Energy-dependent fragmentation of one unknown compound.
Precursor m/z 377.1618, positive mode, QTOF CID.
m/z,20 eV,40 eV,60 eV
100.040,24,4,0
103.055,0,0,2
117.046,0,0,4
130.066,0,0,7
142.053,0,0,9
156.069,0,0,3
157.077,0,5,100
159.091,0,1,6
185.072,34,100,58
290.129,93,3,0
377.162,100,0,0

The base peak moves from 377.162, C21H21N4O3+, at the lowest energy to 157.077, C10H9N2+, at the highest.
- Adduct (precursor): [M+H]+
- Fragmentation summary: 290.129 C18H16N3O+; 185.072 C11H9N2O+; 157.077 C10H9N2+; 100.040 C4H6NO2+
- Best-fit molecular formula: C21H20N4O3
- Candidate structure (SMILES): Cc1nc2ccc(C(=O)Nc3ccc(CN4CCOC4=O)cc3)cc2nc1C
- Name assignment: 2,3-dimethyl-N-{4-[(2-oxo-1,3-oxazolidin-3-yl)methyl]phenyl}quinoxaline-6-carboxamide
